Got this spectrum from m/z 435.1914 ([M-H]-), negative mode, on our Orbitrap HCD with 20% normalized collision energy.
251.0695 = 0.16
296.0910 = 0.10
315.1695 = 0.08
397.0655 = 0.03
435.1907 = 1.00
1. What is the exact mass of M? 436.1998
2. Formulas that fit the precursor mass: C25H28N2O5 (-2.6 ppm), C15H31F3N4O5S (+4.5 ppm), C19H31F6O2P (+4.8 ppm); 82 CHNOPSFCl formulas within 5 ppm
3. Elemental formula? C25H28N2O5
4. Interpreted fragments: 296.0910 C17H14NO4-, 251.0695 C16H11O3-
5. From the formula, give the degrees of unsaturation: 13
6. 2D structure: COc1ccc(-c2c(NC(=O)CN3CCC(C)CC3)oc3ccccc3c2=O)cc1OC
